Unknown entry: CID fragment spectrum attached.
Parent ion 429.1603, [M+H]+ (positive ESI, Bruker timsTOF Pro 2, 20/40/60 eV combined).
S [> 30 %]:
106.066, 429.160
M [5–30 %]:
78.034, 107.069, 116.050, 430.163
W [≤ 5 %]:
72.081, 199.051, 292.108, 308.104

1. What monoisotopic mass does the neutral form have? 428.1518
2. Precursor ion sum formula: C21H25N4O4S+
3. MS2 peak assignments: 199.051 C11H7N2O2+; 116.050 C8H6N+; 106.066 C7H8N+; 78.034 C5H4N+; 72.081 C4H10N+
4. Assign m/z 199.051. C11H7N2O2+
5. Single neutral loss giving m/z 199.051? C10H18N2O2S
6. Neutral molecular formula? C21H24N4O4S
7. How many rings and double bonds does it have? 12
8. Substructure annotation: amide; sulfonamide; benzene ring; pyridine
9. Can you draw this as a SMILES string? CCN(CC)S(=O)(=O)c1ccc2nc(O)cc(C(=O)NCCc3ccccn3)c2c1
